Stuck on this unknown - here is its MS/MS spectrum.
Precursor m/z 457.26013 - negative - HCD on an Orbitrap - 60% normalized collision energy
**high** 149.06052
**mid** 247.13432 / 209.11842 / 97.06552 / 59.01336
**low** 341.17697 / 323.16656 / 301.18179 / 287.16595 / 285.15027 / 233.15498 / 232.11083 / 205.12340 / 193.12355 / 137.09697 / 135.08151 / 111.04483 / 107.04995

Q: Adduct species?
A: [M-H]-
Q: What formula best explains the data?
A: C27H38O6
Q: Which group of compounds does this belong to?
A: Lipids and lipid-like molecules > Prenol lipids
Q: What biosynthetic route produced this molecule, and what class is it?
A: Terpenoids > Triterpenoids > Lanostane, Tirucallane and Euphane triterpenoids
Q: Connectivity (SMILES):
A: CC(CCC(=O)O)C1CC(=O)C2(C)C3=C(C(=O)CC12C)C1(C)CCC(=O)C(C)(C)C1CC3O
Q: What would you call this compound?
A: lucidenic acid A
